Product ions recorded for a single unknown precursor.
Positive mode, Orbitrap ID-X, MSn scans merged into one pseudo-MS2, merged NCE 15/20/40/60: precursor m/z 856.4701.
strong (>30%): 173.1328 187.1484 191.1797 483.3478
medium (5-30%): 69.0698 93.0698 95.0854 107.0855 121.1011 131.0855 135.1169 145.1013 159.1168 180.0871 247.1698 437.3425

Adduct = [M+NH4]+
Neutral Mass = 838.4351
Precursor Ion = C43H70NO16+
Fragments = 483.3478 C31H47O4+; 437.3425 C30H45O2+; 247.1698 C16H23O2+; 191.1797 C14H23+; 187.1484 C14H19+; 173.1328 C13H17+; 121.1011 C9H13+; 95.0854 C7H11+
Formula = C43H66O16
Rdbe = 11
Class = Lipids and lipid-like molecules > Prenol lipids > Terpene glycosides
Np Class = Terpenoids / Triterpenoids
Smiles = COC(=O)C1(C)CCC2(C(=O)OC3OC(CO)C(O)C(O)C3O)CCC3(C)C(=CCC4C5(C)CCC(OC6OC(C(=O)O)C(O)C(O)C6O)C(C)(C)C5CCC43C)C2C1
Reported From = Talinum fruticosum, Chenopodium quinoa
